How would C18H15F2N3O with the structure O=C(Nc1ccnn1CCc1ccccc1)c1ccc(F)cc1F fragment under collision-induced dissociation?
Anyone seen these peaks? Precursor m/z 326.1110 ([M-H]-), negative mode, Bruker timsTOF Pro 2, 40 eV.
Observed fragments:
(202.0427,100) C10H5FN3O-, (93.0154,58), (113.0211,43) C6H3F2-, (108.0209,17) C4H2N3O-, (65.0157,10), (182.0360,8) C10H4N3O-, (73.0093,4), (159.0357,4)
